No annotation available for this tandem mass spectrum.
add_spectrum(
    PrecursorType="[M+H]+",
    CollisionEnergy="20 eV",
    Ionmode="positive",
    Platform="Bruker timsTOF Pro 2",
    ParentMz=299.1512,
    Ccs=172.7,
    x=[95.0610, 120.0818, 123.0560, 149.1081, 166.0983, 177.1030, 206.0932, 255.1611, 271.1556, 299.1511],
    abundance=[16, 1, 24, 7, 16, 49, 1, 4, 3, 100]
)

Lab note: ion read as [M+H]+, so M = 299.1512 - 1.0073 = 298.1439 Da.
Within 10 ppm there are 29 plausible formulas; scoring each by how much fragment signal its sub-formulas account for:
C13H19FN4O3 -0.7 ppm, 98%
C16H18N4O2 +3.2 ppm, 100%
C11H19ClN8 +6.0 ppm, 95%
C13H22N4O2S -8.1 ppm, 95%
C9H15FN10O +8.4 ppm, 97%
Preferred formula C16H18N4O2 -- +3.2 ppm, RDBE 10, strongest fragment support.
Subformula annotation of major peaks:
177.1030 C10H13N2O+, loss of C6H6N2O
166.0983 C8H12N3O+, loss of C8H7NO
149.1081 C9H13N2+, loss of C7H6N2O2
123.0560 C6H7N2O+, loss of C10H12N2O
95.0610 C5H7N2+, loss of C11H12N2O2
Candidate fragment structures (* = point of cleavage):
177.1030 *N1CCN(c2ccccc2)C(=O)C1
123.0560 *C(=O)Cc1cc(C)[nH]n1
95.0610 *Cc1cc(C)[nH]n1
The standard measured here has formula C16H18N4O2 and structure Cc1cc(CC(=O)N2CCN(c3ccccc3)C(=O)C2)n[nH]1.
